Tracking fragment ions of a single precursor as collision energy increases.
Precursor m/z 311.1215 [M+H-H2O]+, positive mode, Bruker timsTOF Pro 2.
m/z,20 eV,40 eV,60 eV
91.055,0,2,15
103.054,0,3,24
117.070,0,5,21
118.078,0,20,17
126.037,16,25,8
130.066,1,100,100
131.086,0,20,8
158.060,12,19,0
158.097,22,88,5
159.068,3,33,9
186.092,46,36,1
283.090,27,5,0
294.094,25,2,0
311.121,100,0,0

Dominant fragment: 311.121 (C18H19N2OS+) at low energy, 130.066 (C9H8N+) at high energy.
Fragments	283.090 C16H15N2OS+, 186.092 C12H12NO+, 159.068 C10H9NO+, 158.097 C11H12N+, 158.060 C10H8NO+, 131.086 C10H11+, 130.066 C9H8N+, 126.037 C6H8NS+
Formula	C18H20N2O2S
Name	2-[(5-methylpyridin-2-yl)sulfinyl]-N-(1-phenylcyclobutyl)acetamide
Smiles	c1cc(S(=O)CC(=O)NC2(c3ccccc3)CCC2)ncc1C
